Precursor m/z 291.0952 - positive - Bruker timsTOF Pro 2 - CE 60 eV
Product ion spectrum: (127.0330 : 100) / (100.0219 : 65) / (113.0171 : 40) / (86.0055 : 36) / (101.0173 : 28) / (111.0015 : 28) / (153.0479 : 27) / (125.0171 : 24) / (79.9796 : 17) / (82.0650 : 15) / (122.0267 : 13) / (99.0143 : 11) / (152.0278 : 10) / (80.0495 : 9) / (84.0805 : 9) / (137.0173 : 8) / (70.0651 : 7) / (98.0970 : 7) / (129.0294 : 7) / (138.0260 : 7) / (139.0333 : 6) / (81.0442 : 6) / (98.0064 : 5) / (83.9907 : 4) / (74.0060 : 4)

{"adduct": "[M+H]+", "neutral_mass": "290.0871", "precursor_ion": "C10H19N4O2S2+", "fragments": "127.0330 C5H7N2S+, 113.0171 C4H5N2S+, 101.0173 C3H5N2S+, 100.0219 C4H6NS+, 86.0055 C3H4NS+", "formula": "C10H18N4O2S2", "rdbe": "4", "groups": "tertiary amine; aniline nitrogen; sulfonamide; piperazine; thiazole", "smiles": "NS(=O)(=O)CCCN1CCN(c2nccs2)CC1"}
